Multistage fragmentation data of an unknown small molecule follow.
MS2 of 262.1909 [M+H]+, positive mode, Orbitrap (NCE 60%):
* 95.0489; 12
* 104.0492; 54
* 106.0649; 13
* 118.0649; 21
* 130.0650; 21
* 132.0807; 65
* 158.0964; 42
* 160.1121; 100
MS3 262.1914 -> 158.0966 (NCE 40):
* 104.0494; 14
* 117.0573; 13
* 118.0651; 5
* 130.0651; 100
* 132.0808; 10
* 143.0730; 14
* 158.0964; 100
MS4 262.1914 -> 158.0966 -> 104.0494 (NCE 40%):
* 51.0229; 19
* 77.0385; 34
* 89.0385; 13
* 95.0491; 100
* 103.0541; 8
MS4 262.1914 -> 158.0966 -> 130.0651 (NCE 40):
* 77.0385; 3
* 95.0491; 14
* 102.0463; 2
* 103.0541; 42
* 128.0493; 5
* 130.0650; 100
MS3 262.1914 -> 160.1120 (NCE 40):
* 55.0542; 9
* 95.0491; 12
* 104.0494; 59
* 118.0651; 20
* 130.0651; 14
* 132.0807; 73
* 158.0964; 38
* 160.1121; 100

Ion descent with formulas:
C15H24N3O+ -(C4H12N2O)-> C11H12N+ -(C4H6)-> C7H6N+
C15H24N3O+ -(C4H12N2O)-> C11H12N+ -(C2H4)-> C9H8N+
C15H24N3O+ -(C4H10N2O)-> C11H14N+
- Provide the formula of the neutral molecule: C15H23N3O
- Putative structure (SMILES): CCNC(=O)N(C)C1CCCN(c2ccccc2)C1
